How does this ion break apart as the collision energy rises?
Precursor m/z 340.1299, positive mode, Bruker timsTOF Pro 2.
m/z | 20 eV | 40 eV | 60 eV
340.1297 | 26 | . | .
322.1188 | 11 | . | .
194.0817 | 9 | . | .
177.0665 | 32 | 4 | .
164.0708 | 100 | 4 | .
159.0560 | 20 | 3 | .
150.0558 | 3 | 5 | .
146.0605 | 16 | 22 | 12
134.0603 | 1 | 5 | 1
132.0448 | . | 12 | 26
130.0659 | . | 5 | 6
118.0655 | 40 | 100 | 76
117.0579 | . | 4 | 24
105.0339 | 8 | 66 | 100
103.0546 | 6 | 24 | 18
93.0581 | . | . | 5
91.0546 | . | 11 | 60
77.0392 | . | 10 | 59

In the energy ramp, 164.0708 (C9H10NO2+) starts as the base peak and 105.0339 (C7H5O+) ends as it.
- Adduct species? [M+H]+
- Major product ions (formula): 322.1188 C18H16N3O3+; 177.0665 C9H9N2O2+; 164.0708 C9H10NO2+; 159.0560 C9H7N2O+; 146.0605 C9H8NO+; 132.0448 C8H6NO+; 118.0655 C8H8N+; 117.0579 C8H7N+
- What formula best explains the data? C18H17N3O4
- Any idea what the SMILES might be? O=C(OCc1nnc(-c2ccccc2)o1)c1ccccc1NCCO
